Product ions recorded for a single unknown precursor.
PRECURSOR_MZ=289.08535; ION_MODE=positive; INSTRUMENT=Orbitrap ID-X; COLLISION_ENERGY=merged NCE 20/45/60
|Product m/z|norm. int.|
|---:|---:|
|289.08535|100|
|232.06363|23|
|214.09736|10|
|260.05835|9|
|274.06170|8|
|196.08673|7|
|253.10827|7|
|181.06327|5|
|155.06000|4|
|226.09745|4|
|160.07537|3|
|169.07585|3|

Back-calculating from [M+H]+, 289.08535 - 1.0073 yields a neutral mass of 288.0781 Da.
There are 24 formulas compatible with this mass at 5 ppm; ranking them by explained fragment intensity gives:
C14H13ClN4O +1.0 ppm, 100%
C9H10F2N6O3 -0.6 ppm, 92%
C13H13N4O2P +1.6 ppm, 92%
No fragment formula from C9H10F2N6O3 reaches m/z 253.10827, yet C14H13ClN4O explains it as C14H13N4O+.
Chosen: C14H13ClN4O. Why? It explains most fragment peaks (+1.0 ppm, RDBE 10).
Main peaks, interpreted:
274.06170 C13H11ClN4O+, loss of a methyl radical (CH3)
260.05835 C13H11ClN3O+, loss of CH3N
253.10827 C14H13N4O+, loss of hydrogen chloride (ClH)
232.06363 C12H11ClN3+, loss of C2H3NO
226.09745 C13H12N3O+, loss of CH2ClN
196.08673 C12H10N3+, loss of C2H4ClNO
181.06327 C11H7N3+, loss of C3H7ClNO
160.07537 C10H10NO+, loss of C4H4ClN3
155.06000 C10H7N2+, loss of C4H7ClN2O
Which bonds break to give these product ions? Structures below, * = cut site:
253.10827 *c1ncc2c(n1)N(C)c1ccc(C)cc1C(=O)N2C
232.06363 *c1cc(C)ccc1N(C)c1nc(Cl)ncc1*
Match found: C14H13ClN4O / Cc1ccc2c(c1)C(=O)N(C)c1cnc(Cl)nc1N2C
